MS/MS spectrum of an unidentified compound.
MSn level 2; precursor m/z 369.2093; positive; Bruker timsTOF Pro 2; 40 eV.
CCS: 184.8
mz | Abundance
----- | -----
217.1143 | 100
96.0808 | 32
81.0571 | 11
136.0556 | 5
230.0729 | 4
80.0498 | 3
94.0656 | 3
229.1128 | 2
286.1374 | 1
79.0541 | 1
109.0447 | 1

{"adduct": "[M+H]+", "neutral_mass": "368.2012", "precursor_ion": "C21H26FN4O+", "fragments": "230.0729 C12H9FN3O+, 217.1143 C13H14FN2+, 96.0808 C6H10N+, 80.0498 C5H6N+", "formula": "C21H25FN4O", "rdbe": "11", "groups": "amide; tertiary amine; benzene ring; imidazole; aryl fluoride; alkyne", "smiles": "C#CCCN(C)CC(=O)N1CC(C)(C)C1c1nccn1-c1ccc(F)cc1"}
